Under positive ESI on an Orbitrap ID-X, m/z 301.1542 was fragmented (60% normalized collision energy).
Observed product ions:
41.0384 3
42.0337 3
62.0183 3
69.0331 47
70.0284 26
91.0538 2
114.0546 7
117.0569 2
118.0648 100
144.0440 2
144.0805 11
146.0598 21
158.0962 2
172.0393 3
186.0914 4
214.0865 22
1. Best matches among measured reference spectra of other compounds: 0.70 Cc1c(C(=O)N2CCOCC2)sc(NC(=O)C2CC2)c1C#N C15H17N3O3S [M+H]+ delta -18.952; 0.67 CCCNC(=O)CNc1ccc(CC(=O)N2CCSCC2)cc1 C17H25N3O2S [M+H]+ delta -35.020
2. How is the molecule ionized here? [M+H]+
3. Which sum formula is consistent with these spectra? C17H20N2O3
4. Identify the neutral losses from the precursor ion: C4H9NO (morpholine) to 214.0865
5. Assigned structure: O=C(c1cccc2c1CCN2C(=O)C1CC1)N1CCOCC1
